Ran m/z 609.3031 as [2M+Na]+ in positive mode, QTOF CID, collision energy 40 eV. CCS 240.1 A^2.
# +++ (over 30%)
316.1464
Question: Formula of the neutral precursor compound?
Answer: C15H23N3OS
Question: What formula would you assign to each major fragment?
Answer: 316.1464 C15H23N3NaOS+
Question: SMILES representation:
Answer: C=CCN(CC=C)C(=O)NCc1csc(C(C)(C)C)n1
